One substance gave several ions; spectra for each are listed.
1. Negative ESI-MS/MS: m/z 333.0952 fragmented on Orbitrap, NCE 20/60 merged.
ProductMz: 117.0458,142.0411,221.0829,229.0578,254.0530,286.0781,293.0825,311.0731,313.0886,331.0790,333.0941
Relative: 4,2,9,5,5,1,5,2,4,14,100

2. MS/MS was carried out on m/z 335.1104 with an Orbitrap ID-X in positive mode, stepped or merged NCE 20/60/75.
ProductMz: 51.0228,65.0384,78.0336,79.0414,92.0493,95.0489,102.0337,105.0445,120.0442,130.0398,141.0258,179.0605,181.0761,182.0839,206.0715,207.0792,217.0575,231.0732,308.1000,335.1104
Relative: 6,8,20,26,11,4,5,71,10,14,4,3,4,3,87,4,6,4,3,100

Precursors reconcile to 334.1025 from 333.0952 as [M-H]-; 334.1031 from 335.1104 as [M+H]+.
1. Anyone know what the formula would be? C19H12F2N4
2. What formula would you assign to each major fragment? from the [M+H]+ precursor, 207.0792 C13H9N3+; 206.0715 C13H8N3+; 92.0493 C6H6N+; 78.0336 C5H4N+
3. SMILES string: Fc1ccc(Nc2nc(-c3ccncc3)nc3ccccc23)cc1F
